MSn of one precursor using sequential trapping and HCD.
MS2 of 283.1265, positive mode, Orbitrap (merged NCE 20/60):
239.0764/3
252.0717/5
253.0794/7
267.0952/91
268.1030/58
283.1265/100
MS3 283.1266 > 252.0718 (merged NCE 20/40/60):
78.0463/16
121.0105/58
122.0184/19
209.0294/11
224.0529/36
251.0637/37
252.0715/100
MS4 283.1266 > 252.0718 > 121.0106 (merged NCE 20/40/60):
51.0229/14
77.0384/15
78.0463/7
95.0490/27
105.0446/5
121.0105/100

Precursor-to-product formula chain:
C17H19N2S+ -(C2H7)-> C15H12N2S+
1. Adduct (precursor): [M]+
2. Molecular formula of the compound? C17H19N2S+
3. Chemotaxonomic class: Benzothiazoles
4. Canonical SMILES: c1(-c2ccc(N(C)C)cc2)sc2cc(C)ccc2[n+]1C
5. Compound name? 4-(3,6-dimethyl-2,3-dihydro-1,3-benzothiazol-2-ylidene)-N,N-dimethylcyclohexa-2,5-dien-1-iminium
